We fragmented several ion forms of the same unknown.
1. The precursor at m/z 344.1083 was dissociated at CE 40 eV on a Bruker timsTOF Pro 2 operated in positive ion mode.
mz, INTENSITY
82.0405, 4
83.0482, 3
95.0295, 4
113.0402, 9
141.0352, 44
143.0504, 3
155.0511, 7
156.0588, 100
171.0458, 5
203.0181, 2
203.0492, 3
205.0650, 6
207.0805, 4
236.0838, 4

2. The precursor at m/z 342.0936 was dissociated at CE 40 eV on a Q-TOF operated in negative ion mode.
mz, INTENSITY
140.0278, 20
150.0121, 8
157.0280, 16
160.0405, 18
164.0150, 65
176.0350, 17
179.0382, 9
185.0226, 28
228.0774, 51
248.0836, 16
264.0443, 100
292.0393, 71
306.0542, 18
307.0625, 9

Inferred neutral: 343.1010 from 344.1083 as [M+H]+, 343.1009 from 342.0936 as [M-H]-
Question: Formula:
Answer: C14H18FN3O4S
Question: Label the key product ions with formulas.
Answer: from the [M+H]+ precursor, 155.0511 C8H8FO2+; 141.0352 C7H6FO2+; 113.0402 C6H6FO+; 95.0295 C6H4F+; 82.0405 C3H4N3+
Question: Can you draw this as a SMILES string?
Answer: COc1cc(F)c(S(=O)(=O)Nc2ccnn2C(C)C)cc1OC
Question: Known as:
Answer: 2-fluoro-4,5-dimethoxy-N-[1-(propan-2-yl)-1H-pyrazol-5-yl]benzene-1-sulfonamide
